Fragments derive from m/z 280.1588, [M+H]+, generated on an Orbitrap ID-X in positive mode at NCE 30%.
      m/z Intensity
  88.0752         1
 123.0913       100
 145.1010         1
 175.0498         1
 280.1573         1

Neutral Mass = 279.1518
Formula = C13H21N5S
Smiles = Cc1nn(C)c(C)c1CNc1nc(C(C)(C)C)ns1
